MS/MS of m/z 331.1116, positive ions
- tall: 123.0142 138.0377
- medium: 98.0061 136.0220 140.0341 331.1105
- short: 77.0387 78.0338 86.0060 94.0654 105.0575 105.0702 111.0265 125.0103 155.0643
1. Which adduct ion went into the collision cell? [M+H]+
2. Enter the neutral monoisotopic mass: 330.1038
3. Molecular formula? C17H18N2O3S
4. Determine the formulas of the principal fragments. 138.0377 C7H8NS+, 136.0220 C7H6NS+, 123.0142 C6H5NS+, 105.0575 C7H7N+, 98.0061 C4H4NS+
5. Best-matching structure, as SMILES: O=C(CCc1ccc(C(=O)O)cc1)NC(c1nccs1)C1CC1
6. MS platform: Bruker timsTOF Pro 2
7. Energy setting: 20/40/60 eV combined
8. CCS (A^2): 169.9
